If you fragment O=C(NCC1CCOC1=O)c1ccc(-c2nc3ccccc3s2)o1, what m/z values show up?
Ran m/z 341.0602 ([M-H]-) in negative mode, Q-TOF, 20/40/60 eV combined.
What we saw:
81.9770;21
158.0072;967
172.0215;78 <C10H6NS->
174.0008;40
200.0176;1000 <C11H6NOS->
341.0594;92 <C17H13N2O4S->
CCS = 186.3
